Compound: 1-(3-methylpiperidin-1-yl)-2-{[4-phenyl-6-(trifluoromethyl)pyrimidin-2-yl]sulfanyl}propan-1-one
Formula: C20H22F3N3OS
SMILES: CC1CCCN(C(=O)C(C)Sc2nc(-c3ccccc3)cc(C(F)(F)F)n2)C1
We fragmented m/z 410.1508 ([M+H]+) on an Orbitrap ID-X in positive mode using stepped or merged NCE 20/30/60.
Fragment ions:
big peaks: 283.0508 / 311.0458 | mid-size peaks: 100.1117 / 98.0962 / 224.0680 / 410.1511 / 257.0351 / 126.1275 / 105.0697 | small peaks: 240.0087 / 250.0709 / 183.0415 / 263.0446 / 225.0637 / 241.0581
